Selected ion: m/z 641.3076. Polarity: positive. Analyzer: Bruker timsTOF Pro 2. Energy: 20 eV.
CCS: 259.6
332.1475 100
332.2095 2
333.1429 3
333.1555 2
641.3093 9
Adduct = [2M+Na]+
Formula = C17H19N5O
